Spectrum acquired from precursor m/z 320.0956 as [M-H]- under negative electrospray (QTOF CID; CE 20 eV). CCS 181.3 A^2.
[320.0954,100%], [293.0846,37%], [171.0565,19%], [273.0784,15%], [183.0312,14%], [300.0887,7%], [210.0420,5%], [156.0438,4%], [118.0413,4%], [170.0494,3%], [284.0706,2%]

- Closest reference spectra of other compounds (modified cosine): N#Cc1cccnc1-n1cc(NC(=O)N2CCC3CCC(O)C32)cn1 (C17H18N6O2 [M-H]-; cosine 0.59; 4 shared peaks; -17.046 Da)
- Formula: C17H12FN5O
- Annotate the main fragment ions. 300.0887 C17H10N5O-; 293.0846 C16H10FN4O-; 273.0784 C16H9N4O-; 210.0420 C10H4N5O-; 183.0312 C9H3N4O-
- Proposed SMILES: Cc1ccc(C(=O)Nc2cnn(-c3ncccc3C#N)c2)c(F)c1
